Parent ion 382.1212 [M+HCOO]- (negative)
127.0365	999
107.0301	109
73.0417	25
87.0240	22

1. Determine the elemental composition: C16H17F2N3O3
2. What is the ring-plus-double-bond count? 9
3. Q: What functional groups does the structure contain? amide, urea, benzene ring, furan, aryl fluoride
4. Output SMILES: O=C(CNC(=O)NCc1ccco1)NCCc1cc(F)cc(F)c1
5. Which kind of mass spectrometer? Bruker timsTOF Pro 2
6. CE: 60 eV
7. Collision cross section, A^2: 188.6
